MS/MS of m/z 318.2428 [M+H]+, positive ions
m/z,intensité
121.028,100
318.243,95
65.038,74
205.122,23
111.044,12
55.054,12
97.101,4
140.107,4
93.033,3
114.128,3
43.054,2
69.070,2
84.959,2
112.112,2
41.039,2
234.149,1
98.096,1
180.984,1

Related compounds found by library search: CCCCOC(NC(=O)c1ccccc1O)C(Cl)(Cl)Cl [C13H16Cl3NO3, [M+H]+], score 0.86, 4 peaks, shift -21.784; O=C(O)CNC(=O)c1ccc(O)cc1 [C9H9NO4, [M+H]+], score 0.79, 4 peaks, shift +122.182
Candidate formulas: C20H31NO2 (+0.1 ppm), C13H31N7S (-2.0 ppm), C15H32ClN5 (+2.8 ppm), C17H32FNO3 (-3.5 ppm)
Elemental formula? C20H31NO2
Best-matching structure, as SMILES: CCCCCCOc1ccc(C(=O)N2CC(C)CC(C)C2)cc1
Can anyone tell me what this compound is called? (3,5-dimethylpiperidin-1-yl)[4-(hexyloxy)phenyl]methanone
MS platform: Orbitrap ID-X, MSn scans merged into one pseudo-MS2
CE: stepped or merged NCE 20/40/45/60
